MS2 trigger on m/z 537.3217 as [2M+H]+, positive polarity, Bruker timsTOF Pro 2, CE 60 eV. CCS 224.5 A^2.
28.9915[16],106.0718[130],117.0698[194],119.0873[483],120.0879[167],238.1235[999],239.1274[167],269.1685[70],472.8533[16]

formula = C17H20N2O
smiles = CNC(=O)c1ccc(NCc2ccc(C)c(C)c2)cc1
